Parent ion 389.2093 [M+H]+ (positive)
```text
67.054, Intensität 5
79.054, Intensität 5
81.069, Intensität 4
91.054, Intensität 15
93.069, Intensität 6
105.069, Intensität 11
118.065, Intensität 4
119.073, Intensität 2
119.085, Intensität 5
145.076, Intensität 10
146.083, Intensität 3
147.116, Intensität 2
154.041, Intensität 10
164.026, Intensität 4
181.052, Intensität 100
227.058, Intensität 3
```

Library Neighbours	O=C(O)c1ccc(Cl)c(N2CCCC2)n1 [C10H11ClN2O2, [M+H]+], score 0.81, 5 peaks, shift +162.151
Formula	C21H29ClN4O
Precursor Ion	C21H30ClN4O+
Fragments	181.052 C9H10ClN2+; 145.076 C9H9N2+; 105.069 C8H9+; 93.069 C7H9+; 91.054 C7H7+
Smiles	O=C(c1ccc(Cl)c(N2CCCC2)n1)N1CCCCC12CC1CCC(C2)N1
Instrument	Orbitrap ID-X
Collision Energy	NCE 60
